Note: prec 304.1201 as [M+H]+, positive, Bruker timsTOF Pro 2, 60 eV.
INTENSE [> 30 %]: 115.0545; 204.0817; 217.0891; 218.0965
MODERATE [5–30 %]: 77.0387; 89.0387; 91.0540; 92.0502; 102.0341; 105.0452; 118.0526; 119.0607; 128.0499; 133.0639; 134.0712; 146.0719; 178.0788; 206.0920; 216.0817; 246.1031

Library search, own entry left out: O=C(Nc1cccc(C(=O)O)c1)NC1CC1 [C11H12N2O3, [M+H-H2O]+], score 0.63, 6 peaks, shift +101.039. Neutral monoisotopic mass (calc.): 303.1120. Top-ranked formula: C17H13N5O. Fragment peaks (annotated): 218.0965 C16H12N+, 217.0891 C16H11N+, 115.0545 C9H7+. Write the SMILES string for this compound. O=C1CCC2(c3ccccc3)N1c1ccccc1-c1nnnn12. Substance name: 6-phenyl-2,7,8,9,10-pentaazatetracyclo[10.4.0.0^{2,6}.0^{7,11}]hexadeca-1(16),8,10,12,14-pentaen-3-one.
